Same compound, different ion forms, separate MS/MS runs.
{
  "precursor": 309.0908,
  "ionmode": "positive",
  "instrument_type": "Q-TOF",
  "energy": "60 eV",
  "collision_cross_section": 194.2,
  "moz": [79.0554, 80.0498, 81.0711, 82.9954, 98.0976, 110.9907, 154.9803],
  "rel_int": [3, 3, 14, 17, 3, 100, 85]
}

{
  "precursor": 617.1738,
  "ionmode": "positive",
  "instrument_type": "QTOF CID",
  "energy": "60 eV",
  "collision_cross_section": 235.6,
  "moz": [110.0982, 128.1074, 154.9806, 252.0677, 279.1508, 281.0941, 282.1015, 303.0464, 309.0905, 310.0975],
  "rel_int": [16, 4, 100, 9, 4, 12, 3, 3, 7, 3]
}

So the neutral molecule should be 308.0835 from 309.0908 as [M+H]+; 308.0833 from 617.1738 as [2M+H]+.
{"formula": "C14H16N2O4S", "fragments": "from the [2M+H]+ precursor, 309.0905 C14H17N2O4S+; 281.0941 C13H17N2O3S+; 252.0677 C12H14NO3S+; 154.9806 C6H3O3S+; 110.0982 C7H12N+", "smiles": "O=C1CN(C(=O)c2ccc(C(=O)O)s2)C2CCCCC2N1"}
